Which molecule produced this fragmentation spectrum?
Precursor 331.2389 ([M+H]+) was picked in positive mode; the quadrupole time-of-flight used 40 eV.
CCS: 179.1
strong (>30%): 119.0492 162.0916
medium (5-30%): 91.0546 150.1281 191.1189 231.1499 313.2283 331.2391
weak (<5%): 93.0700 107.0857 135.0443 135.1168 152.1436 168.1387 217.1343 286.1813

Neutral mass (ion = [M+H]+): 331.2389 - 1.0073 = 330.2316 Da.
A 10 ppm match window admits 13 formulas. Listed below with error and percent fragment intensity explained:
C20H30N2O2 +2.7 ppm, 98%
C15H31ClN6 +5.3 ppm, 17%
C13H27FN8O +7.4 ppm, 21%
The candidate C20H30N2O2 wins on explained fragment intensity; error +2.7 ppm, RDBE 7.
Main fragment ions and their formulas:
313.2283 C20H29N2O+, loss of water (H2O)
231.1499 C14H19N2O+, loss of C6H12O
162.0916 C10H12NO+, loss of C10H19NO
119.0492 C8H7O+, loss of C12H24N2O
91.0546 C7H7+, loss of C13H24N2O2; benzyl/tropylium
Matched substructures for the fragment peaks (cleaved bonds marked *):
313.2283 *C1CCCCC1C1CCCN1Cc1cccc(C(=O)N(C)C)c1
231.1499 *C1CCCN1Cc1cccc(C(=O)N(C)C)c1
162.0916 *Cc1cccc(C(=O)N(C)C)c1
119.0492 *Cc1cccc(C(*)=O)c1
Our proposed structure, CN(C)C(=O)c1cccc(CN2CCCC2C2CCCCC2O)c1, matches the formula C20H30N2O2.
